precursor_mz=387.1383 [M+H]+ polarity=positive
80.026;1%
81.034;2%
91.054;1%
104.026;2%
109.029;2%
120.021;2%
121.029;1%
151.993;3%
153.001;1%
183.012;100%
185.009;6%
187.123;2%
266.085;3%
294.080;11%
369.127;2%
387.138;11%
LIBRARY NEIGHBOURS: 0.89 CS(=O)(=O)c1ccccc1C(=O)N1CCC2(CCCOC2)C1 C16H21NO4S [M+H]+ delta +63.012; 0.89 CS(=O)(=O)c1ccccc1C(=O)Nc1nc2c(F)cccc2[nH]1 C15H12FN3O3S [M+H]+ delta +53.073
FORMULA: C20H22N2O4S
SMILES: O=C(Nc1ccccc1)C1CCCN(C(=O)c2ccccc2S(C)(=O)=O)C1
INSTRUMENT: Bruker timsTOF Pro 2
COLLISION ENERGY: 20/40/60 eV combined
CCS: 184.6
